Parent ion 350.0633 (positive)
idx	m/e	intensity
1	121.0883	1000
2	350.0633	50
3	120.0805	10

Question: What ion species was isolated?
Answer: [M+H]+
Question: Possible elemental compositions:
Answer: C15H15N3O3S2 (+1.5 ppm), C12H8FN7O5 (-3.1 ppm), C7H12Cl2F3N9 (+4.4 ppm); 55 CHNOPSFCl formulas within 5 ppm
Question: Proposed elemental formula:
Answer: C15H15N3O3S2
Question: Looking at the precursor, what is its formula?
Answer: C15H16N3O3S2+
Question: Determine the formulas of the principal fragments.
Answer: 121.0883 C8H11N+
Question: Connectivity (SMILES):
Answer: c1(S(=O)(=O)N(C)c2cccc(C)c2)ccsc1-c1nc(C)no1
Question: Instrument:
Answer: Orbitrap ID-X
Question: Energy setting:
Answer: NCE 20
